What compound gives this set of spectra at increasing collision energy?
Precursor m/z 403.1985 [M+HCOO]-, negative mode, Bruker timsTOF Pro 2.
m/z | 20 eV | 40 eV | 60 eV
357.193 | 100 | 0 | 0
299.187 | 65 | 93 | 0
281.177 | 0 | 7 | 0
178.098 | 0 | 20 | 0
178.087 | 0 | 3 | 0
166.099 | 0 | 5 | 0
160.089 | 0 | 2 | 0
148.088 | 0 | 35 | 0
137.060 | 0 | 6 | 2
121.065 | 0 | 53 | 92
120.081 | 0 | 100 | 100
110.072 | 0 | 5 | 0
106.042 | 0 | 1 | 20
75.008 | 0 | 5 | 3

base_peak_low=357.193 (C19H25N4O3-); base_peak_high=120.081 (C8H10N-)
Candidate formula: C19H26N4O3
Best-matching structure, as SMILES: CCc1ccc(OCC(=O)NCC2CC(c3nncn3C)CC2O)cc1
